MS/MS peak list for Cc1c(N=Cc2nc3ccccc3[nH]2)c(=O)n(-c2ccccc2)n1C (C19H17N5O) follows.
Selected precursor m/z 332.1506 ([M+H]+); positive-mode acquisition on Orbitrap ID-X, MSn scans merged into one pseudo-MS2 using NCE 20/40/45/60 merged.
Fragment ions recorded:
ProductMz;norm. int.
56.0493;26
119.0602;10
131.0602;13
158.0711;9
182.0713;17
184.0869;8
239.0927;12
332.1504;100
